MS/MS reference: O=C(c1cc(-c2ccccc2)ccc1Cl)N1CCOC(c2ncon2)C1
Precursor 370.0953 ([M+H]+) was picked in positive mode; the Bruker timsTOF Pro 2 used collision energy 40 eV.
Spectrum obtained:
152.063:38 = C12H8+, 187.031:7 = C12H8Cl+, 215.026:100 = C13H8ClO+
CCS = 182.8
